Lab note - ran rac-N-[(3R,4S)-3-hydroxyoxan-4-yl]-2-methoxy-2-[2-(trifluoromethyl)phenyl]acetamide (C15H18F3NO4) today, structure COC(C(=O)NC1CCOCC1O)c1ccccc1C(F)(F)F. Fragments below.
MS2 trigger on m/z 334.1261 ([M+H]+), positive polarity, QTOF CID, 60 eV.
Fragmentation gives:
high (above 30% of base peak): 134.0410 154.0476 155.0315 127.0365 159.0427
mid (5-30%): 109.0459 107.0301 189.0539
